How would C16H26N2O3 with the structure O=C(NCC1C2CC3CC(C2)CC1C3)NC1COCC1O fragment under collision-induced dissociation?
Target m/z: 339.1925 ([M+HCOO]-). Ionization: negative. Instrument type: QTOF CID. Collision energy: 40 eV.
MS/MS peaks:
# above 30% of base peak
100.0400
# 5-30%
98.0256,110.0239,128.0356,233.1646,293.1860,294.1937
# below 5%
84.0451
CCS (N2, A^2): 196.2
